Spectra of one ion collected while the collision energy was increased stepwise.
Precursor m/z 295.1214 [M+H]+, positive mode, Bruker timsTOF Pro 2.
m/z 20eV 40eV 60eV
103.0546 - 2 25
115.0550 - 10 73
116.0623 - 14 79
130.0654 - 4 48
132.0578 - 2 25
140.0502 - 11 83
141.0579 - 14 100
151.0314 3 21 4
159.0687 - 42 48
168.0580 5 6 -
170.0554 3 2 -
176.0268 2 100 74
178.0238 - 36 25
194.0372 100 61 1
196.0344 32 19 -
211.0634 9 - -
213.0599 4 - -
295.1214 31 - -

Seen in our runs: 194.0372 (C10H9ClNO+) tops the low-energy scan, 141.0579 (C10H7N+) tops the high-energy scan.
List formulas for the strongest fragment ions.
194.0372 C10H9ClNO+, 176.0268 C10H7ClN+, 151.0314 C9H8Cl+, 141.0579 C10H7N+, 140.0502 C10H6N+, 130.0654 C9H8N+, 116.0623 C9H8+, 115.0550 C9H7+
Formula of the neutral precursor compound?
C15H19ClN2O2
Compound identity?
7-chloro-N-(oxan-4-yl)-1,2,3,4-tetrahydroisoquinoline-2-carboxamide
Proposed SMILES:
c12ccc(Cl)cc1CN(C(=O)NC1CCOCC1)CC2
